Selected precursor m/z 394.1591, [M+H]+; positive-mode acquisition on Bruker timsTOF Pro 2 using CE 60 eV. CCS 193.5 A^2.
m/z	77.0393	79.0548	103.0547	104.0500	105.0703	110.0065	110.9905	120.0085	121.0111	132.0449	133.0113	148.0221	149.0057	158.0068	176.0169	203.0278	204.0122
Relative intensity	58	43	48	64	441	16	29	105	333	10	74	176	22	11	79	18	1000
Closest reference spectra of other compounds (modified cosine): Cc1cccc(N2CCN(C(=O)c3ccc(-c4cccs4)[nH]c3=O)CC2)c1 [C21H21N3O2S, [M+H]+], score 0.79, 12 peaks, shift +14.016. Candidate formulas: C13H25FN7O2PS (+1.6 ppm), C16H22F3N3O5 (+1.7 ppm), C22H23N3O2S (+1.8 ppm); 118 CHNOPSFCl formulas within 10 ppm. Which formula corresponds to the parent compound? C22H23N3O2S. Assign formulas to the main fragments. 204.0122 C10H6NO2S+; 148.0221 C8H6NS+; 105.0703 C8H9+. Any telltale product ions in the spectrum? 77.0393 = phenyl. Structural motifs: amide; tertiary amine; benzene ring; pyridine; piperazine; thiophene. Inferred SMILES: Cc1ccccc1CN1CCN(C(=O)c2ccc(-c3cccs3)[nH]c2=O)CC1. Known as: 3-{4-[(2-methylphenyl)methyl]piperazine-1-carbonyl}-6-(thiophen-2-yl)-1,2-dihydropyridin-2-one.
